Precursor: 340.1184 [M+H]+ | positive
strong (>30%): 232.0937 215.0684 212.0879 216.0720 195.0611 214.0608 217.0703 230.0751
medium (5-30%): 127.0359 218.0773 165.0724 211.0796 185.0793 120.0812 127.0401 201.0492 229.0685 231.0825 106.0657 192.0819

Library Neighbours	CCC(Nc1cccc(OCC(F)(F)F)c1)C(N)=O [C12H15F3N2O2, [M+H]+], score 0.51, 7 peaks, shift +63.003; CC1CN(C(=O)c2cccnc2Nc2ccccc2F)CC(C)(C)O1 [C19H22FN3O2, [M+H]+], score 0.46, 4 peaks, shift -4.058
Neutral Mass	339.1105
Formula	C17H19F2NO2S
Fragments	230.0751 C14H10F2N+, 216.0720 C14H10F2+, 201.0492 C13H7F2+, 120.0812 C8H10N+, 106.0657 C7H8N+
Smiles	CC(C)S(=O)(=O)Cc1cccc(NCc2ccc(F)c(F)c2)c1
Instrument	Bruker timsTOF Pro 2
Collision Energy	40 eV
Ccs	182.2
